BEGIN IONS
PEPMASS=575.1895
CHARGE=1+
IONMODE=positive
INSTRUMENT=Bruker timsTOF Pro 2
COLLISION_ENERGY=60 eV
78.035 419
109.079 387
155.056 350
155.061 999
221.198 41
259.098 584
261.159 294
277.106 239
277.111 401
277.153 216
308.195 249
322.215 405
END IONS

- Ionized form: [2M+Na]+
- Empirical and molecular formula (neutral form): C16H12N4O
- Best-matching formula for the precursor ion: C32H24N8NaO2+
- Fragment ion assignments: 259.098 C16H11N4+; 155.061 C10H7N2+; 78.035 C5H4N+
- How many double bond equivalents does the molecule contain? 13
- What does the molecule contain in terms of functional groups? amide, pyridine
- Structure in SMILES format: O=C(Nc1ccc(-c2ccccn2)cn1)c1cccnc1
- What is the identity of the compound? N-{[2,3'-bipyridin]-6'-yl}pyridine-3-carboxamide
